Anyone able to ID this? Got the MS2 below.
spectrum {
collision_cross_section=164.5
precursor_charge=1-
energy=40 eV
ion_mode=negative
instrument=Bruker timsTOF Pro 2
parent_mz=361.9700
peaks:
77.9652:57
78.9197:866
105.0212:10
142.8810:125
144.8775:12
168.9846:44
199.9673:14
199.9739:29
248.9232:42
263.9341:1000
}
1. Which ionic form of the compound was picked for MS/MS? [M-H]-
2. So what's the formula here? C12H14BrNO5S
3. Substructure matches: carboxylic acid, methoxy, sulfonamide, benzene ring, aryl bromide
4. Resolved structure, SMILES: S(=O)(=O)(NC1CC(C(=O)O)C1)c1cc(OC)ccc1Br
5. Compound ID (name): 3-(2-bromo-5-methoxybenzenesulfonamido)cyclobutane-1-carboxylic acid
